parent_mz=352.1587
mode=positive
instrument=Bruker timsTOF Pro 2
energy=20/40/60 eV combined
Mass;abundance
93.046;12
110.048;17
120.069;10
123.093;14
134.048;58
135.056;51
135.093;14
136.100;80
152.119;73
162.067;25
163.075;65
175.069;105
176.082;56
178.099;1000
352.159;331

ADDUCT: [M+H]+
FORMULA: C16H19F2N5O2
SMILES: CN(C)c1cc(CNC(=O)Nc2cccc(OCC(F)F)n2)ccn1
NAME: 1-[6-(2,2-difluoroethoxy)pyridin-2-yl]-3-{[2-(dimethylamino)pyridin-4-yl]methyl}urea
